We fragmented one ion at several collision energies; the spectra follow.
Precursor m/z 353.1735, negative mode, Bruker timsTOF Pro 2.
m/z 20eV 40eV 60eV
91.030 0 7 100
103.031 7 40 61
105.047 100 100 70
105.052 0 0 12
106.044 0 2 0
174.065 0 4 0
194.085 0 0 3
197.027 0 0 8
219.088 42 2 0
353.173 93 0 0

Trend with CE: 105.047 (C6H5N2-) dominant early, 91.030 (C5H3N2-) dominant late.
adduct: [M-H]-
formula: C18H22N6O2
smiles: CCn1ccnc(N2CCC(NC(=O)c3cc(C#N)cn3C)CC2)c1=O
